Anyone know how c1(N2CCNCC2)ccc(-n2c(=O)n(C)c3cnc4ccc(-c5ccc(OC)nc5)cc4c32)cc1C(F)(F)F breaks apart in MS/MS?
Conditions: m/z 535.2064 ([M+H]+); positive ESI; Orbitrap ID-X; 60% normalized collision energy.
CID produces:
**m, 5–30 %** 167.073,183.092,264.077,420.146,433.155,464.134
**s, > 30 %** 143.073,169.076,170.084,404.151,478.149,535.207
